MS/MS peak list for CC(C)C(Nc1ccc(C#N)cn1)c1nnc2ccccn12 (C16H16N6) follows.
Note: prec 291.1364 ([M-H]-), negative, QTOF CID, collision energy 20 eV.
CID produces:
118.0412,0.97
172.0883,0.21
248.0826,0.40
291.1377,1.00
Collision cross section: 171.1
